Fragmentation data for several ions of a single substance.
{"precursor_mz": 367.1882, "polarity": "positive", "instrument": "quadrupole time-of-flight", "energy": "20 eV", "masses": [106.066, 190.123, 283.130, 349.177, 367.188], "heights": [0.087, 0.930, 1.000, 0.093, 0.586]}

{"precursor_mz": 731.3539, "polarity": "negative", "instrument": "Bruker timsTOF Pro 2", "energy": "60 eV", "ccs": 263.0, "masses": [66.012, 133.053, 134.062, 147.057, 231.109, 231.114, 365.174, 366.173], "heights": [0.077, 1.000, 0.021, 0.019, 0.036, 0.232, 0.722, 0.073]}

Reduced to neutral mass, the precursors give 366.1809 from 367.1882 as [M+H]+, 366.1806 from 731.3539 as [2M-H]-.
Question: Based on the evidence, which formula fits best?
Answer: C19H22N6O2
Question: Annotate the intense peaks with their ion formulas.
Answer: from the [2M-H]- precursor, 365.174 C19H21N6O2-; 231.114 C13H15N2O2-; 133.053 C6H5N4-
Question: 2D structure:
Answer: N(Cc1cccc(NC(=O)C(C)CC)c1)C(=O)c1nc2nccc(C)n2n1
Question: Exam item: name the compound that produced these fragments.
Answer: 7-methyl-N-{[3-(2-methylbutanamido)phenyl]methyl}-[1,2,4]triazolo[1,5-a]pyrimidine-2-carboxamide
